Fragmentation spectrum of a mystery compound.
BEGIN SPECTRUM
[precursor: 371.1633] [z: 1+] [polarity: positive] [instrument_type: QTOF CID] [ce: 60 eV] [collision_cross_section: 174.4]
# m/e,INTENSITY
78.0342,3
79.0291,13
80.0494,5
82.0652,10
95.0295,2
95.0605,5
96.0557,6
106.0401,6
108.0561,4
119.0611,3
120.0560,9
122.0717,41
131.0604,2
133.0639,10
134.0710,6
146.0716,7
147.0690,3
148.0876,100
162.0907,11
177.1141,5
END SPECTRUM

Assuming [M+H]+, subtracting the adduct gives 371.1633 - 1.0073 = 370.1560 Da for the neutral.
Accurate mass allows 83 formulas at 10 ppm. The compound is C18H19FN6O2 (+1.8 ppm, 12 rings plus double bonds).
Top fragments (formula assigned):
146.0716 C8H8N3+, loss of C10H12FN3O2
122.0717 C6H8N3+, loss of C12H12FN3O2
120.0560 C6H6N3+, loss of C12H14FN3O2
82.0652 C5H8N+, loss of C13H12FN5O2
79.0291 C4H3N2+, loss of C14H17FN4O2
The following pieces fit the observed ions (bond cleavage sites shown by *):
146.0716 *CCN(CC*)c1ncccn1
79.0291 *c1ncccn1
Result: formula C18H19FN6O2, SMILES Fc1ccc(OCc2noc(CN3CCN(c4ncccn4)CC3)n2)cc1
